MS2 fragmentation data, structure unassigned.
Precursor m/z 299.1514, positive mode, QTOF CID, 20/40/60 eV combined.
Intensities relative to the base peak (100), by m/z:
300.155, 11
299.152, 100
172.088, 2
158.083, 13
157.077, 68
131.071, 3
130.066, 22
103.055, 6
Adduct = [M+H]+
Formula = C16H18N4O2
Smiles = O=C1CC(C(=O)NCc2ccc(-n3ccnc3)cc2)CCN1
